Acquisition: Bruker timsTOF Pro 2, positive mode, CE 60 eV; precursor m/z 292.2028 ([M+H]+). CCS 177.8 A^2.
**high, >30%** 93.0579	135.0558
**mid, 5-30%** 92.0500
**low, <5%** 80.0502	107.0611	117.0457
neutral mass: 291.1947
precursor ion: C16H26N3O2+
fragments: 135.0558 C7H7N2O+; 93.0579 C6H7N+; 92.0500 C6H6N+
formula: C16H25N3O2
rdbe: 6
groups: alcohol; urea; pyridine; piperidine
smiles: CC(C)(C)C1CCN(C(=O)NCc2cccnc2)CC1O
